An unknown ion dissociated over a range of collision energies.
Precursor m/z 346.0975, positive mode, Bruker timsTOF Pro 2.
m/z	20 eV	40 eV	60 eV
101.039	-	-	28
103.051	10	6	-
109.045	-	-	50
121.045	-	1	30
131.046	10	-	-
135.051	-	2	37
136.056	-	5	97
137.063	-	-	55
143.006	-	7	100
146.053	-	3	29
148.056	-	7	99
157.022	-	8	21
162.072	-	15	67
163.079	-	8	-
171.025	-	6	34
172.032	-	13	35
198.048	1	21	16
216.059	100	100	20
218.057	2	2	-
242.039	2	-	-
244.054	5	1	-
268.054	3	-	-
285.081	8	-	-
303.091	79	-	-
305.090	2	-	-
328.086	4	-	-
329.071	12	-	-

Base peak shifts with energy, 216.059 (C10H12ClFNO+) first, then 143.006 (C7H5ClF+) at the top of the ramp.
Q: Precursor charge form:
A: [M+H]+
Q: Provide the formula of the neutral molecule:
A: C14H17ClFN3O4
Q: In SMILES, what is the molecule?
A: NC(=O)NC(CO)C(=O)N1CCOC(c2ccc(F)cc2Cl)C1
Q: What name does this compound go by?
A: {1-[2-(2-chloro-4-fluorophenyl)morpholin-4-yl]-3-hydroxy-1-oxopropan-2-yl}urea
